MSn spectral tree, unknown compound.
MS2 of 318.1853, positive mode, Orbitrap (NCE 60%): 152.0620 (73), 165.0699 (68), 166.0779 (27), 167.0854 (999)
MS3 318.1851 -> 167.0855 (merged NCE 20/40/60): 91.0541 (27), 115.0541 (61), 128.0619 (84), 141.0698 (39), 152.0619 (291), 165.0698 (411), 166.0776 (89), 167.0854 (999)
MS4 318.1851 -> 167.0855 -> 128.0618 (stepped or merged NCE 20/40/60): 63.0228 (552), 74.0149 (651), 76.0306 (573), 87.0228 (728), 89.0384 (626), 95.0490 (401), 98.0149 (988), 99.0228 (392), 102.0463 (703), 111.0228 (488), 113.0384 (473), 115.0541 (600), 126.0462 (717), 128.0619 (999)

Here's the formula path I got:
C22H24NO+ -(C9H13NO)-> C13H11+ -(C3H3)-> C10H8+
{"adduct": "[M+H]+", "formula": "C22H23NO", "smiles": "CC(NCc1ccc(-c2ccccc2)cc1)C(O)c1ccccc1"}
